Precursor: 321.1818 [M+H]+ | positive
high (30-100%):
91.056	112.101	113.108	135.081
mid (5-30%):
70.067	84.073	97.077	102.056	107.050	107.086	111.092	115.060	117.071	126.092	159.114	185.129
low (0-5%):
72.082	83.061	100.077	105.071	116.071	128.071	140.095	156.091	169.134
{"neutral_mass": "320.1736", "formula": "C17H24N2O4", "rdbe": "7", "smiles": "c1ccc(C)c(OC(C)C(=O)N2CCN(C(C)C(=O)O)CC2)c1", "instrument": "Bruker timsTOF Pro 2", "collision_energy": "40 eV", "ccs": "174.0"}
